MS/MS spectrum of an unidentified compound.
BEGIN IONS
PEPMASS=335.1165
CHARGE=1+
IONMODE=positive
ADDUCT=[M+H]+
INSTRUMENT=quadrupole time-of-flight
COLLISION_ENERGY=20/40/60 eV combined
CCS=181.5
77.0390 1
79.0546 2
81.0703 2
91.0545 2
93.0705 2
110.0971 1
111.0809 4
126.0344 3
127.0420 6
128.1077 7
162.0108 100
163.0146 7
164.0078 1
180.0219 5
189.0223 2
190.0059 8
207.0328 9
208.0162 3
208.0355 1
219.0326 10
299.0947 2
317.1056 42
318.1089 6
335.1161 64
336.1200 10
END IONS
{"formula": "C17H19ClN2O3", "smiles": "O=C(NCC1(CO)CCOCC1)c1ccc2ccc(Cl)cc2n1", "name": "7-chloro-N-{[4-(hydroxymethyl)oxan-4-yl]methyl}quinoline-2-carboxamide"}
